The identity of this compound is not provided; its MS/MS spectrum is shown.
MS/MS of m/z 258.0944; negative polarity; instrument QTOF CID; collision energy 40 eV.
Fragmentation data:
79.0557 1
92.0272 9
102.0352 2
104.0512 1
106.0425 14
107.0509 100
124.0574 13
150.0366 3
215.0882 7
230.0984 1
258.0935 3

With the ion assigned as [M-H]-, the free molecule has mass 258.0944 + 1.0073 = 259.1017.
formula_candidates=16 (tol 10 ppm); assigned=C15H14FNO2; error=+3.2 ppm; rdbe=9
Here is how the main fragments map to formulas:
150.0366 C8H5FNO-, loss of C7H8O
124.0574 C7H7FN-, loss of C8H6O2
106.0425 C7H6O-, loss of C8H7FNO
92.0272 C6H4O-, loss of C9H9FNO
Product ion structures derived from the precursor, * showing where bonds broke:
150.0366 *C(=O)Nc1ccc(C)c(F)c1
124.0574 *Nc1ccc(C)c(F)c1
106.0425 *c1cc(C)cc(O)c1
92.0272 *c1cc(*)cc(O)c1
Everything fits Cc1cc(O)cc(C(=O)Nc2ccc(C)c(F)c2)c1, a C15H14FNO2 molecule.
